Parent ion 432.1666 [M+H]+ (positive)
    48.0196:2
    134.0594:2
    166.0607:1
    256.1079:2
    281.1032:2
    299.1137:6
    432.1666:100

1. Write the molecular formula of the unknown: C23H21N5O4
2. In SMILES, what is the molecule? COc1ccccc1C=NNC(=O)c1cccc(C(=O)NN=Cc2ccccc2OC)n1
3. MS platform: Orbitrap ID-X
4. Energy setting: NCE 20%
